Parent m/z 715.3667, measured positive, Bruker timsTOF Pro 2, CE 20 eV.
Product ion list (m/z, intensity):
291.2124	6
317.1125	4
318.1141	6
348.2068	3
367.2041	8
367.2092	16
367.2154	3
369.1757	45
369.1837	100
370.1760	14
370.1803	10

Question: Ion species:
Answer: [2M+Na]+
Question: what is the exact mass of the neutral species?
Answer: 346.1893
Question: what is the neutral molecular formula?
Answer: C19H26N2O4
